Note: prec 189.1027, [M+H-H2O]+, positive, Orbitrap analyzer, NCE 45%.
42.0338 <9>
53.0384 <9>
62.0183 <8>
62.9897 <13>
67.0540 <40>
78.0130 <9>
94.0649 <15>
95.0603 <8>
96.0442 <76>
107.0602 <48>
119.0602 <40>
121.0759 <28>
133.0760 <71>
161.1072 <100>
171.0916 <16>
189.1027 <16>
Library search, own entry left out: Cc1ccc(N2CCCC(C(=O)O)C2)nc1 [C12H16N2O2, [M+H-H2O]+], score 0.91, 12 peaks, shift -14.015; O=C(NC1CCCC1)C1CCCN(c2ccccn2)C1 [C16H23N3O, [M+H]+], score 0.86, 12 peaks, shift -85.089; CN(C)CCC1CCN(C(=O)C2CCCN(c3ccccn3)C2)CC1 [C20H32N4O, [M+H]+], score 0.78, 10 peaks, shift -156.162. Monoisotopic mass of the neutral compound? 206.1055. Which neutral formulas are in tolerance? C11H14N2O2 (+2.2 ppm), C8H15FN2O3 (-3.3 ppm). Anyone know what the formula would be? C11H14N2O2. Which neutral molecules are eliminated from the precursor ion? CO (carbon monoxide) to 161.1072. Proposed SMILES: O=C(O)C1CCCN(c2ccccn2)C1.
